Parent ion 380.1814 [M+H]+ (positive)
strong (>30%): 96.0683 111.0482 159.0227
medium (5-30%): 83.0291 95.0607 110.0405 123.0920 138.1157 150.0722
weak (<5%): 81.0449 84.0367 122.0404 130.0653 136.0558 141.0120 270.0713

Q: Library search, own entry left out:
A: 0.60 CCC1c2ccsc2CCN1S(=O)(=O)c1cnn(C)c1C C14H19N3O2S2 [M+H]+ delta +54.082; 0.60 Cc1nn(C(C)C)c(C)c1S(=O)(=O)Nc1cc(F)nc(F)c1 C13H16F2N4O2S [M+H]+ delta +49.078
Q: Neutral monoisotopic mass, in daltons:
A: 379.1730
Q: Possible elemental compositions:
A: C10H27ClFN7O5 (-1.3 ppm), C17H31FNO3PS (-1.3 ppm), C19H26FN3O2S (+3.0 ppm), C13H27Cl2N9 (-6.7 ppm); 75 CHNOPSFCl formulas within 10 ppm
Q: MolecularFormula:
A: C19H26FN3O2S
Q: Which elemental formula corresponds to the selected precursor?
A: C19H27FN3O2S+
Q: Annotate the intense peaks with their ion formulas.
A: 150.0722 C9H9FN+, 96.0683 C5H8N2+, 95.0607 C5H7N2+
Q: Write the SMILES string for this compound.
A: Cc1nn(C(C)C)c(C)c1S(=O)(=O)N(c1ccccc1F)C1CCCC1
Q: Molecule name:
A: N-cyclopentyl-N-(2-fluorophenyl)-3,5-dimethyl-1-(propan-2-yl)-1H-pyrazole-4-sulfonamide
Q: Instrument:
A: Bruker timsTOF Pro 2
Q: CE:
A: 60 eV
Q: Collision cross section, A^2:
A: 184.7
